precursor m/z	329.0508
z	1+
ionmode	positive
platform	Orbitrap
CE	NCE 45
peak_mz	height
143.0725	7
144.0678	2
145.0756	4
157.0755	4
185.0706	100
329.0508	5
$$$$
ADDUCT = [M+H]+
NEUTRAL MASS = 328.0437
FORMULA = C17H13ClN2OS
SMILES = O=C(CSc1ccc(Cl)cc1)Nc1cccc2ncccc12
